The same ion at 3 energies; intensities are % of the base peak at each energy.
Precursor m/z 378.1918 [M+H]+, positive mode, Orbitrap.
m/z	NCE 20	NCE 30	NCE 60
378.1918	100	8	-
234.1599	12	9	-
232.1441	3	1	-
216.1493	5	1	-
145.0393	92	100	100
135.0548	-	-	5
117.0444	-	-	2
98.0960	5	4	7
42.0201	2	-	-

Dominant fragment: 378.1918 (C21H24N5O2+) at low energy, 145.0393 (C8H5N2O+) at high energy.
- Main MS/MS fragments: 234.1599 C13H20N3O+; 145.0393 C8H5N2O+
- Elemental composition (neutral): C21H23N5O2
- Elucidated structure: O=C(c1ccc2nc[nH]c2c1)N1CCC(Cn2nc3c(cc2=O)CCC3)CC1
